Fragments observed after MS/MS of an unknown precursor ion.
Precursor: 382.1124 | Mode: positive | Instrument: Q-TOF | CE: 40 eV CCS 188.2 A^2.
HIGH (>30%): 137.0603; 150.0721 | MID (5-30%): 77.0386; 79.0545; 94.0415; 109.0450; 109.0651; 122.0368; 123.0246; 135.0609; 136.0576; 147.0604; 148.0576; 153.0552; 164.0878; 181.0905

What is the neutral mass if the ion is [M+H]+? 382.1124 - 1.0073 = 381.1051 Da.
How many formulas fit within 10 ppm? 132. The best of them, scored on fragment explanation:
C16H14F3N5O3 +0.7 ppm, 100%
C13H19Cl2F2N7 +1.1 ppm, 100%
C18H20FNO5S +1.3 ppm, 100%
C13H15F4N5O4 -2.3 ppm, 100%
C14H19N7O2S2 +2.5 ppm, 100%
Fragment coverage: C18H20FNO5S equals C16H14F3N5O3. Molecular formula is C18H20FNO5S (+1.3 ppm, RDBE 9).
Proposed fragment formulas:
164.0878 C10H11FN+, loss of C8H10O5S
150.0721 C9H9FN+, loss of C9H12O5S
137.0603 C8H9O2+, loss of C10H12FNO3S
135.0609 C9H8F+, loss of C9H13NO5S
122.0368 C7H6O2+, loss of C11H15FNO3S
109.0450 C7H6F+, loss of C11H15NO5S; fluorobenzyl
77.0386 C6H5+, loss of C12H16FNO5S; phenyl
Spectrum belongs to 4-(3,4-dimethoxybenzenesulfonyl)-2-(4-fluorophenyl)morpholine (C18H20FNO5S); structure given as COc1ccc(S(=O)(=O)N2CCOC(c3ccc(F)cc3)C2)cc1OC.
